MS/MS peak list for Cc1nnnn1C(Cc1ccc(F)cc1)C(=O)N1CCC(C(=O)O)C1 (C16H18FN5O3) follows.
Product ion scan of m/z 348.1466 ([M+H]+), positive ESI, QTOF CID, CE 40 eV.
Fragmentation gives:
m/z 70.0667 = 0.49; 96.0457 = 0.31; 98.0613 = 0.33; 109.0459 = 0.18; 114.0561 = 0.43; 121.0456 = 0.12; 123.0608 = 0.09; 124.0403 = 0.43; 136.0560 = 0.06; 142.0506 = 1.00; 149.0406 = 0.25; 162.0717 = 0.07; 188.0878 = 0.07; 190.1036 = 0.13; 222.0936 = 0.44; 236.1089 = 0.57
